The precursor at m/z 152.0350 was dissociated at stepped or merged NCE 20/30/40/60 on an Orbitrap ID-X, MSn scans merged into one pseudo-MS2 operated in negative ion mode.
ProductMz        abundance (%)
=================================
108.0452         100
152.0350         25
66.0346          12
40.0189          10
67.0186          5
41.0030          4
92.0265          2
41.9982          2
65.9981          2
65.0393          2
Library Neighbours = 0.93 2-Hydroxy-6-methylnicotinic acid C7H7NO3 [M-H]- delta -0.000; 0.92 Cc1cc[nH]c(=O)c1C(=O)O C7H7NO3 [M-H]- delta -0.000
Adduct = [M-H]-
Formula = C7H7NO3
Precursor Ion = C7H6NO3-
Fragments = 108.0452 C6H6NO-
Rdbe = 5
Class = Benzoic acids and derivatives
Groups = carboxylic acid, phenol, aniline nitrogen, benzene ring
Smiles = Nc1ccc(C(=O)O)c(O)c1
Name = 4-Aminosalicylic acid
